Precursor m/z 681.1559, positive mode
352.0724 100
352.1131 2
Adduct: [2M+Na]+
Formula: C15H17ClFNO4
Instrument: Bruker timsTOF Pro 2
Collision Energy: 20 eV
Ccs: 248.5
